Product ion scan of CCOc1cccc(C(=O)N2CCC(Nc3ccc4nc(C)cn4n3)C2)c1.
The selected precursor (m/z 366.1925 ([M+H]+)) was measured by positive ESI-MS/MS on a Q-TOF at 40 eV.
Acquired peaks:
(96.0448, 5),(121.0287, 18),(121.0651, 13),(148.0749, 9),
(149.0602, 100),(149.0823, 62),(190.0866, 5),(201.1139, 5),
(216.1251, 8),(218.1181, 16),(366.1933, 29)
CCS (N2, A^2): 193.7
